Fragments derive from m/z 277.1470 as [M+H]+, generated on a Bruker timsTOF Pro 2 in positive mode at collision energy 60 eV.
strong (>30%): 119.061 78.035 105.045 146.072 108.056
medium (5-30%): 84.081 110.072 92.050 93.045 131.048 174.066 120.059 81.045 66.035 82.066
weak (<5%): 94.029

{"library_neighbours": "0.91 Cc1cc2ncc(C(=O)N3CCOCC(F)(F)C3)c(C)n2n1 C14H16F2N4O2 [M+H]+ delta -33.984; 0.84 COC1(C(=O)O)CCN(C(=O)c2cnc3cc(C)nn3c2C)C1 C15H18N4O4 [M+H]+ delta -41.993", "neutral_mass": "276.1386", "formula": "C14H17FN4O", "precursor_ion": "C14H18FN4O+", "fragments": "174.066 C9H8N3O+, 146.072 C8H8N3+, 94.029 C5H4NO+, 92.050 C6H6N+, 84.081 C5H10N+, 82.066 C5H8N+", "rdbe": "8", "name": "1-{2,7-dimethylpyrazolo[1,5-a]pyrimidine-6-carbonyl}-3-fluoro-3-methylpyrrolidine", "smiles": "Cc1cc2ncc(C(=O)N3CCC(C)(F)C3)c(C)n2n1"}
